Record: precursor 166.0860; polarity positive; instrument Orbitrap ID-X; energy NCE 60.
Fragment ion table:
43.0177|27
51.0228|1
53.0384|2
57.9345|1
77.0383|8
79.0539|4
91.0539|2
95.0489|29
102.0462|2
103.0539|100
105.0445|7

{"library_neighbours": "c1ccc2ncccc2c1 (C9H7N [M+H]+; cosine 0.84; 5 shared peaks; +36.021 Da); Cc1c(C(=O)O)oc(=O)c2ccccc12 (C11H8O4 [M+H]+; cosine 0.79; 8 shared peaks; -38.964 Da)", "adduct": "[M+H]+", "formula": "C9H11NO2", "precursor_ion": "C9H12NO2+", "fragments": "103.0539 C8H7+; 77.0383 C6H5+; 43.0177 C2H3O+", "class": "Organic acids and derivatives > Carboxylic acids and derivatives", "groups": "carboxylic acid, primary amine, benzene ring", "smiles": "CC(N)(C(=O)O)c1ccccc1"}
